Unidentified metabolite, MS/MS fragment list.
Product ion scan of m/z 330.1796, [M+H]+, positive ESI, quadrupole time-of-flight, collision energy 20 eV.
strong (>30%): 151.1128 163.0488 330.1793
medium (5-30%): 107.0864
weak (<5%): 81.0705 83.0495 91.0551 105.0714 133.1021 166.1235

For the [M+H]+ case the neutral comes to 330.1796 - 1.0073 = 329.1723 Da.
My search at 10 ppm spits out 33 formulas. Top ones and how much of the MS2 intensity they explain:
C16H22F3N3O +2.5 ppm, 100%
C14H19N9O +3.2 ppm, 100%
C14H27N5S2 +4.7 ppm, 100%
C13H23N5O5 +7.3 ppm, 100%
Same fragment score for C16H22F3N3O and C14H19N9O; reported formula C16H22F3N3O (error +2.5 ppm, RDBE 6).
Product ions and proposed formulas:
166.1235 C10H16NO+, loss of C6H7F3N2
163.0488 C6H6F3N2+, loss of C10H17NO
151.1128 C10H15O+, loss of C6H8F3N3
83.0495 C5H7O+, loss of C11H16F3N3
The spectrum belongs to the C16H22F3N3O compound C12(CCCC1)C(NCc1cn(C)nc1C(F)(F)F)C1CCOC12.
